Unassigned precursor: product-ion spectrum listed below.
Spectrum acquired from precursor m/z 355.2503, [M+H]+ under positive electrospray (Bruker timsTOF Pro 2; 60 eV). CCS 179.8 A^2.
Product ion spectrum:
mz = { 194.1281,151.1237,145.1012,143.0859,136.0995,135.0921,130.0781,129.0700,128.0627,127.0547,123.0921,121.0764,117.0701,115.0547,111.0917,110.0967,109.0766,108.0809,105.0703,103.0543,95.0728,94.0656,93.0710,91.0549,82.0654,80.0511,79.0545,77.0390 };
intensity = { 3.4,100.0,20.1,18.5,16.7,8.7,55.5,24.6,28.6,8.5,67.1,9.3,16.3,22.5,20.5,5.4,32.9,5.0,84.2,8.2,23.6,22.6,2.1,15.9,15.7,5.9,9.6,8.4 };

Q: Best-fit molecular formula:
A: C21H30N4O
Q: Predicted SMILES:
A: Cc1ccc(CC2CN(C(=O)NC(C)Cc3c(C)nn(C)c3C)C2)cc1
Q: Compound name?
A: 3-[(4-methylphenyl)methyl]-N-[1-(1,3,5-trimethyl-1H-pyrazol-4-yl)propan-2-yl]azetidine-1-carboxamide
